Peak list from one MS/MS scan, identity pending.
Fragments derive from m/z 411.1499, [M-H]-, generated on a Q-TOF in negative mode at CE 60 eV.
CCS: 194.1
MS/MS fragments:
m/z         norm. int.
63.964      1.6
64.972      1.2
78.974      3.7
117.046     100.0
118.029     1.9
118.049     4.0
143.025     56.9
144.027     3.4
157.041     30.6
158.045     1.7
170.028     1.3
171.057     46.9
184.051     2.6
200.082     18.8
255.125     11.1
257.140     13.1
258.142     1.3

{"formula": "C21H24N4O3S", "rdbe": "12", "smiles": "N#Cc1ccc(NC(=O)CCN2CCN(S(=O)(=O)Cc3ccccc3)CC2)cc1"}
